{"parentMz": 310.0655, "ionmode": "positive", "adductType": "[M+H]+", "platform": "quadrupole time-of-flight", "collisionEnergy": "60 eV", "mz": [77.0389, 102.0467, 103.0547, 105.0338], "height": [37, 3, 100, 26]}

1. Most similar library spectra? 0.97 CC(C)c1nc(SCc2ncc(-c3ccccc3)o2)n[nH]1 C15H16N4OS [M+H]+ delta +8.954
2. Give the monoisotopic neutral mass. 309.0572
3. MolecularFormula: C16H11N3O2S
4. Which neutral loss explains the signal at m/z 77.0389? C10H7N3O2S
5. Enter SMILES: O=c1c2sccc2ncn1Cc1ncc(-c2ccccc2)o1
6. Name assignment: 3-[(5-phenyl-1,3-oxazol-2-yl)methyl]-3H,4H-thieno[3,2-d]pyrimidin-4-one
